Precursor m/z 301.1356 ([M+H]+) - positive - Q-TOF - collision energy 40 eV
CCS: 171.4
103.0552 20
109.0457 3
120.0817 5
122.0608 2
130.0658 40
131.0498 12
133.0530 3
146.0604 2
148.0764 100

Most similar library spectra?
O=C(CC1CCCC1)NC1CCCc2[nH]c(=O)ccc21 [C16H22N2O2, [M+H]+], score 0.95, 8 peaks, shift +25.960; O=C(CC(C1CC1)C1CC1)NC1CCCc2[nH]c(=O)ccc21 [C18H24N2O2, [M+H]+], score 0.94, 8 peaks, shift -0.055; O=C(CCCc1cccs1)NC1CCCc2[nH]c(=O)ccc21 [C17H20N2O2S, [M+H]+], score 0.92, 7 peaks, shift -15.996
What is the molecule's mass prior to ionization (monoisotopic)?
300.1274
What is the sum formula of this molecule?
C17H17FN2O2
Structure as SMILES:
O=C(Cc1cccc(F)c1)NC1CCCc2[nH]c(=O)ccc21
What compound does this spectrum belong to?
2-(3-fluorophenyl)-N-(2-oxo-1,2,5,6,7,8-hexahydroquinolin-5-yl)acetamide
